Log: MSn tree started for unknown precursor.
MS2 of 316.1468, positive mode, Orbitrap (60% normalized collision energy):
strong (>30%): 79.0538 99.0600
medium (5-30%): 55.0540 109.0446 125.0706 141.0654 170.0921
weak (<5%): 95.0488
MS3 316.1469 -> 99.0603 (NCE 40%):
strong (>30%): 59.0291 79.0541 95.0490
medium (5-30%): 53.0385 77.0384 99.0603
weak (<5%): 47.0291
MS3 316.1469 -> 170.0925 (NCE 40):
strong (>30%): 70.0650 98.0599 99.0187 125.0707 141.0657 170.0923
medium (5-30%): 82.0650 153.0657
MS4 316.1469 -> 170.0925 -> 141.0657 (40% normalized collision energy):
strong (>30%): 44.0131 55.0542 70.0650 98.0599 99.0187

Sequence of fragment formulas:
C14H20F2N3O3+ -(C8H12FN3O3)-> C6H8F+
C14H20F2N3O3+ -(C7H8F2O)-> C7H12N3O2+ -(CH3N)-> C6H9N2O2+
Q: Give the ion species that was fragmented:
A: [M+H]+
Q: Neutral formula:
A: C14H19F2N3O3
Q: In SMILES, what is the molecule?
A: O=C1NC(=O)C2(CCCN(C(=O)C3CCC(F)(F)CC3)C2)N1
